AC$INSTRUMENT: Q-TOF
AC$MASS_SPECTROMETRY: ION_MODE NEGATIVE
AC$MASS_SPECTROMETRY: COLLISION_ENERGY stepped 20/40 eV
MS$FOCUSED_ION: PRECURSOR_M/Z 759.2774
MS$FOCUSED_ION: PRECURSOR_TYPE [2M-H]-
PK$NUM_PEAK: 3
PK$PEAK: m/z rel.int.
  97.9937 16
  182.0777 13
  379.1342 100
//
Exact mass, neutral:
380.1419
So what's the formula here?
C19H20N6OS
Molecular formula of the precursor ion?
C38H39N12O2S2-
Compute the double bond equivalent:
13
Identify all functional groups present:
urea; benzene ring; piperidine; thiazole; pyrimidine
Suggested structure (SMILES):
O=C(Nc1cnc(-c2ccccc2)nc1)N1CCC(Nc2nccs2)CC1
